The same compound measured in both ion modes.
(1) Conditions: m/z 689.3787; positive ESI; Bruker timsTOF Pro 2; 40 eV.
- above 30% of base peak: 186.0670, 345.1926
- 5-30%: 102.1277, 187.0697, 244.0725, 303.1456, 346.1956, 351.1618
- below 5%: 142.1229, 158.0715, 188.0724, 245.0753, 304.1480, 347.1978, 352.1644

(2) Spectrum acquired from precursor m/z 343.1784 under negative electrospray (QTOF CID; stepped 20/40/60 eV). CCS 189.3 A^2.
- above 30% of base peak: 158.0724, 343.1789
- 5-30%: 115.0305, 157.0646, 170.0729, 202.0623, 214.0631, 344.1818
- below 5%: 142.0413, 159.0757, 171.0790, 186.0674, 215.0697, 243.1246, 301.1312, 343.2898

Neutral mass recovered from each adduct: 344.1857 from 689.3787 as [2M+H]+, 344.1857 from 343.1784 as [M-H]-.
Determine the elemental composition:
C18H24N4O3
Fragment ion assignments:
from the [2M+H]+ precursor, 345.1926 C18H25N4O3+; 303.1456 C15H19N4O3+; 244.0725 C12H10N3O3+; 186.0670 C10H8N3O+; 102.1277 C6H16N+
Assigned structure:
Cc1nc(-c2cccc(C(=O)OCC(=O)N(C(C)C)C(C)C)c2)n[nH]1
